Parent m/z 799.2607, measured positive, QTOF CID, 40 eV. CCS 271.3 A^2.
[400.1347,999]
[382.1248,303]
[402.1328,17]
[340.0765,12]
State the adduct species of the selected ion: [2M+H]+
So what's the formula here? C17H22FN3O5S
